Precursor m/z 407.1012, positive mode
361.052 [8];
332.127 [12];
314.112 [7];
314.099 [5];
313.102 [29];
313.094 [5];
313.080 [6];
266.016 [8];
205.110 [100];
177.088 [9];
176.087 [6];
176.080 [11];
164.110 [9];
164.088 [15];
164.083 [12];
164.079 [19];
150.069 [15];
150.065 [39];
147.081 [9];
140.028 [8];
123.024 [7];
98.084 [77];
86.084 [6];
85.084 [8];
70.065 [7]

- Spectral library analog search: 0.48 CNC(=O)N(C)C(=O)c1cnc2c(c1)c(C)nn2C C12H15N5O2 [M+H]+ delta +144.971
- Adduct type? [M+Na]+
- Write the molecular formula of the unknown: C18H17ClN6O2
- Major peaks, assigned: 205.110 C10H13N4O+, 150.065 C5H9N3NaO+, 98.084 C5H10N2+
- Substructure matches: amide, tertiary amine, benzene ring, piperazine, aryl chloride
- Can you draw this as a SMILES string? O=C(c1cnccn1)N1CCN(Cc2nc(-c3ccc(Cl)cc3)no2)CC1
- MS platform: Bruker timsTOF Pro 2
- CE: 40 eV
- CCS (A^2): 191.5
